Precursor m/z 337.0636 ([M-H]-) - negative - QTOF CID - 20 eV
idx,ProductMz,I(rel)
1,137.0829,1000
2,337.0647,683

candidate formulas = C15H16Cl2N4O (+2.2 ppm), C14H18F3O2PS (-2.5 ppm), C10H16ClFN6O2S (-5.7 ppm), C11H14N8OS2 (-6.9 ppm), C10H18F3O7P (-9.9 ppm); 111 CHNOPSFCl formulas within 10 ppm
formula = C15H16Cl2N4O
fragments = 137.0829 C6H9N4-
smiles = CC(C(=O)N1CCC(c2nnc[nH]2)C1)c1ccc(Cl)c(Cl)c1
